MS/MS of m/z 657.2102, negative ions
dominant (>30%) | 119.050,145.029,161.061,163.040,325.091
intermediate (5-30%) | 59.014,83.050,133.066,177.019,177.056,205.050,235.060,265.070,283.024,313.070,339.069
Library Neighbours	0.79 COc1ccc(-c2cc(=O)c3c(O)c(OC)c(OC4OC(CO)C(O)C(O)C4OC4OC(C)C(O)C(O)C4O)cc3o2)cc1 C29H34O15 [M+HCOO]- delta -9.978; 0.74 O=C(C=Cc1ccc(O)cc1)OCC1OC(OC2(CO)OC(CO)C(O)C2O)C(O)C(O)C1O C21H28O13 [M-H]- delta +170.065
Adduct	[M+Cl]-
Formula	C34H38O11
Precursor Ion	C34H38ClO11-
Fragments	265.070 C13H13O6-; 235.060 C12H11O5-; 163.040 C9H7O3-; 161.061 C10H9O2-; 145.029 C9H5O2-; 133.066 C9H9O-; 119.050 C8H7O-; 83.050 C5H7O-
Diagnostic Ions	163.040 = coumarate; 59.014 = acetate or sugar cross-ring ion
Smiles	O=C(CCc1ccc(O)cc1)CC(CCc1ccc(O)cc1)OC1OC(COC(=O)C=Cc2ccc(O)cc2)C(O)C(O)C1O
Instrument	Orbitrap ID-X
Collision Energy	NCE 15/20/60 merged
